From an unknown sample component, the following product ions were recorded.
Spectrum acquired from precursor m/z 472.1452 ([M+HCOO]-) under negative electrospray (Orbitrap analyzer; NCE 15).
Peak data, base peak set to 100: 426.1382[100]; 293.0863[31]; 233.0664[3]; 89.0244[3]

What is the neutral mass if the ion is [M+HCOO]-? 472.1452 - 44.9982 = 427.1470 Da.
Exam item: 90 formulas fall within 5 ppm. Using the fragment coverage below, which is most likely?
C18H20F3N5O4 +0.6 ppm, 100%
C24H21N5OS +0.7 ppm, 100%
C19H25NO10 -2.0 ppm, 100%
Tie-break: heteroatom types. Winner C19H25NO10 (-2.0 ppm, RDBE 8); runner-up C18H20F3N5O4 needs more element kinds.
Reading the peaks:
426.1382 C19H24NO10-, loss of formic acid from the adduct (CH2O2)
293.0863 C11H17O9-, loss of C9H9NO3
ID: OCC1(O)COC(OCC2OC(Oc3c[nH]c4ccccc34)C(O)C(O)C2O)C1O  FORMULA: C19H25NO10
